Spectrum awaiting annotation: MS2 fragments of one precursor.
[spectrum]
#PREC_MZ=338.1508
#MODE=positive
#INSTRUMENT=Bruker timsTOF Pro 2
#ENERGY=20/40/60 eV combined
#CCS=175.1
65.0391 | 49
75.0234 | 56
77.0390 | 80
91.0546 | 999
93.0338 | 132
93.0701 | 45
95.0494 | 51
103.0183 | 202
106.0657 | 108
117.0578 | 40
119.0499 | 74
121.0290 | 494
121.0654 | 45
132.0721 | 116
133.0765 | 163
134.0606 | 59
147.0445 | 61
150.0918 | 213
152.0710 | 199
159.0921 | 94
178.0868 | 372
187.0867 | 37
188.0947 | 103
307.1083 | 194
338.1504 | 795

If [M+H]+ is correct, the neutral compound is 338.1508 - 1.0073 = 337.1435 Da.
For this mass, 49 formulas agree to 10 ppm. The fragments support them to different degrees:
C12H19N9OS +0.6 ppm, 100%
C16H20FN3O4 -0.8 ppm, 97%
C19H19N3O3 +2.6 ppm, 97%
C14H20ClN7O +5.2 ppm, 97%
C13H20N7O2P +5.7 ppm, 97%
Result: C19H19N3O3 (+2.6 ppm, RDBE 12). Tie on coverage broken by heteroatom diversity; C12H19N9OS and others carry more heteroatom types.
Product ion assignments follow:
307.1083 C18H15N2O3+, loss of methylamine (CH5N)
178.0868 C10H12NO2+, loss of C9H8N2O
152.0710 C8H10NO2+, loss of C11H10N2O
150.0918 C9H12NO+, loss of C10H8N2O2
133.0765 C8H9N2+, loss of C11H11NO3
121.0290 C7H5O2+, loss of C12H15N3O
103.0183 C7H3O+, loss of C12H17N3O2
93.0338 C6H5O+, loss of C13H15N3O2
91.0546 C7H7+, loss of C12H13N3O3; benzyl/tropylium
Substructures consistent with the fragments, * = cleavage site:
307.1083 *C(=O)c1ccc(OC(C)c2nc(Cc3ccccc3)no2)cc1
178.0868 *C(C)Oc1ccc(C(=O)NC)cc1
152.0710 *Oc1ccc(C(=O)NC)cc1
121.0290 *Oc1ccc(C(*)=O)cc1
Final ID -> CNC(=O)c1ccc(OC(C)c2nc(Cc3ccccc3)no2)cc1 | C19H19N3O3
